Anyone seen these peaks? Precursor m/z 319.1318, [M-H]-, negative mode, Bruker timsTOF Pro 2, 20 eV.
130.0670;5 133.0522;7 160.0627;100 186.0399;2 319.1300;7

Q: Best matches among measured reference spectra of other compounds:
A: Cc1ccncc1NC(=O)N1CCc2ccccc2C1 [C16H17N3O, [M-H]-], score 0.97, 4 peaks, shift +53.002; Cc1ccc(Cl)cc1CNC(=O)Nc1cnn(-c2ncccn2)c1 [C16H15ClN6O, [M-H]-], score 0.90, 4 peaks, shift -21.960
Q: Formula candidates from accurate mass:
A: C17H16N6O (+1.6 ppm), C9H17F5N6O (+2.1 ppm), C9H20F4N6S (-4.8 ppm); 47 CHNOPSFCl formulas within 10 ppm
Q: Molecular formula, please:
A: C17H16N6O
Q: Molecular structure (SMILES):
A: O=C(Nc1cnn(-c2ncccn2)c1)NC1CCc2ccccc21
